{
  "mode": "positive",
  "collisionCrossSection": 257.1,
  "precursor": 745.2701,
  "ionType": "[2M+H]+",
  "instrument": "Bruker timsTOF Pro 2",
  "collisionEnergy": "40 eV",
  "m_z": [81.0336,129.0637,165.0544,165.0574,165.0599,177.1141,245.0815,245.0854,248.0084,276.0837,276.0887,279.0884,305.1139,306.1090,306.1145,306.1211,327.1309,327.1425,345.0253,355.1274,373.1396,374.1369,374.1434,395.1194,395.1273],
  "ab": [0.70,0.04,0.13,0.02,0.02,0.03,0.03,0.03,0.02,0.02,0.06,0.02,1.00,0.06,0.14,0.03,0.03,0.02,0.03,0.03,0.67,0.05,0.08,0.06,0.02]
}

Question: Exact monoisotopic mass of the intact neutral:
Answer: 372.1321
Question: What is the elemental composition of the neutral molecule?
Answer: C19H20N2O6
Question: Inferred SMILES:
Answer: c1ccoc1CN1CC(C(=O)NCc2cccc(OCC(=O)O)c2)CC1=O
